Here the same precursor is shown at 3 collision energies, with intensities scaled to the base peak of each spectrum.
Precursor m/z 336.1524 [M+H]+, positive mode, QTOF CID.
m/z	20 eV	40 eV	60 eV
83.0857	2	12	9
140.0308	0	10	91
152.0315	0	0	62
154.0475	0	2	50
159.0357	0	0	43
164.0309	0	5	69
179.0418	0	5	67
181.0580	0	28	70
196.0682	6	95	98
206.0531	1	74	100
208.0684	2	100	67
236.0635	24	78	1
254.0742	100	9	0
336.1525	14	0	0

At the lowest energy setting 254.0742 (C11H10F2N3O2+) is the base peak; at the highest, 206.0531 (C10H6F2N3+) is.
1. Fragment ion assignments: 254.0742 C11H10F2N3O2+, 236.0635 C11H8F2N3O+, 208.0684 C10H8F2N3+, 206.0531 C10H6F2N3+, 196.0682 C9H8F2N3+, 181.0580 C9H7F2N2+, 179.0418 C9H5F2N2+, 164.0309 C9H4F2N+
2. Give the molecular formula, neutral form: C17H19F2N3O2
3. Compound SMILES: O=C(COC1CCCCC1)Nc1cc(-c2c(F)cccc2F)[nH]n1
4. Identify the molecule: 2-(cyclohexyloxy)-N-[5-(2,6-difluorophenyl)-1H-pyrazol-3-yl]acetamide
